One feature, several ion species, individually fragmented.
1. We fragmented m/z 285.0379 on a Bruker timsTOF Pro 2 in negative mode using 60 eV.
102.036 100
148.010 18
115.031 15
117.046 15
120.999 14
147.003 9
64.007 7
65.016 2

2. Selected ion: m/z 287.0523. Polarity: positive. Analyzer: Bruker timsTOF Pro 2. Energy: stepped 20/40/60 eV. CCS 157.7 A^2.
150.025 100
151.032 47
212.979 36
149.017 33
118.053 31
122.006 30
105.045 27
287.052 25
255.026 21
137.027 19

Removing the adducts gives 286.0452 from 285.0379 as [M-H]-; 286.0450 from 287.0523 as [M+H]+.
What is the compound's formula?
C11H14N2O3S2
Assign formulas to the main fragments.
from the [M+H]+ precursor, 255.026 C10H11N2O2S2+, 212.979 C7H5N2O2S2+, 150.025 C7H6N2S+, 149.017 C7H5N2S+, 137.027 C4H9O3S+
SMILES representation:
COC(C)CS(=O)(=O)Nc1nsc2ccccc12
